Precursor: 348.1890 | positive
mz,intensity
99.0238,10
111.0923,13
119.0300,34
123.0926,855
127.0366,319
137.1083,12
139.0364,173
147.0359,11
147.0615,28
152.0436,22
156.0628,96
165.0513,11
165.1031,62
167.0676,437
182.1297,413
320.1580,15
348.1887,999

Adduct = [M+H]+
Neutral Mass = 347.1809
Candidate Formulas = C11H25ClF3N7 (+1.5 ppm), C19H23F2N3O (+2.3 ppm), C16H27F2N3OS (-7.4 ppm), C14H26FN5O2S (+7.5 ppm), C12H28F2N3O4P (+9.1 ppm); 36 CHNOPSFCl formulas within 10 ppm
Formula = C19H23F2N3O
Fragments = 182.1297 C9H16N3O+; 167.0676 C10H9F2+; 165.1031 C9H13N2O+; 156.0628 C8H8F2N+; 139.0364 C8H5F2+; 127.0366 C7H5F2+
Smiles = Cc1nn(C)c(C)c1CCC(=O)NC1(c2ccc(F)cc2F)CCC1
Instrument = Bruker timsTOF Pro 2
Collision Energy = stepped 20/40/60 eV
Ccs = 173.1
